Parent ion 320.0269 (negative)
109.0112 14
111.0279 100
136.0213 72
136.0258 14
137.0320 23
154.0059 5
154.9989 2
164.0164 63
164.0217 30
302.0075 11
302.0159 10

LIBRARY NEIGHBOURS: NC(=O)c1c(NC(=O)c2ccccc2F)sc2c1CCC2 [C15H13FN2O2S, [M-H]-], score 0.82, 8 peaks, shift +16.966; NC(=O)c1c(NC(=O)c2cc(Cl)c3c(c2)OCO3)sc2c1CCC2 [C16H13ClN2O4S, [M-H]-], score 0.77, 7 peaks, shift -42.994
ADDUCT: [M-H]-
CANDIDATE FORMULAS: C9H9F2N5O4S (-0.5 ppm), C14H12ClN3O2S (+0.9 ppm), C11H10ClF6NO (-4.2 ppm), C11H11Cl2F2N5 (-5.5 ppm), C13H9FN3O4P (+8.4 ppm); 81 CHNOPSFCl formulas within 10 ppm
FORMULA: C14H12ClN3O2S
FRAGMENTS: 302.0159 C14H9ClN3OS-, 164.0164 C8H6NOS-, 137.0320 C7H7NS-, 136.0213 C7H6NS-
SMILES: NC(=O)c1c(NC(=O)c2cc(Cl)ccn2)sc2c1CCC2
INSTRUMENT: Bruker timsTOF Pro 2
COLLISION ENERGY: 40 eV
CCS: 173.3
